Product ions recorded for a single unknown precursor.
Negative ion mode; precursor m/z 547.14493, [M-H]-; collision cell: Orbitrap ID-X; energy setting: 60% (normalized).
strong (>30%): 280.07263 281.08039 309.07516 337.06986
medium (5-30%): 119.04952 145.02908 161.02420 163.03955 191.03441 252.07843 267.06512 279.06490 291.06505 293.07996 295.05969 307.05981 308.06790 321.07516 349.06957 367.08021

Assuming [M-H]-, subtracting the adduct gives 547.14493 + 1.0073 = 548.1522 Da for the neutral.
Within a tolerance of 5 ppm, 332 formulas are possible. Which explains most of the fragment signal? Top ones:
C24H24N10O2S2 -0.6 ppm, 100%
C25H23F3N4O7 +0.6 ppm, 100%
C26H28O13 -1.4 ppm, 100%
Parsimony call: C26H28O13 (-1.4 ppm, RDBE 13) beats C24H24N10O2S2, which covers the fragments equally but needs more heteroatom kinds.
Main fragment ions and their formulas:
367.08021 C20H15O7-, loss of a hexose (C6H12O6)
337.06986 C19H13O6-, loss of C7H14O7
309.07516 C18H13O5-, loss of C8H14O8
281.08039 C17H13O4-, loss of C9H14O9
280.07263 C17H12O4-, loss of C9H15O9
Metabolite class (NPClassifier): Shikimates and Phenylpropanoids; Flavonoids
Which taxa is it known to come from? Scutellaria baicalensis
Solution: Chrysin 6-C-glucoside 8-C-arabinoside (C26H28O13), SMILES O=c1cc(-c2ccccc2)oc2c(C3OCC(O)C(O)C3O)c(O)c(C3OC(CO)C(O)C(O)C3O)c(O)c12.
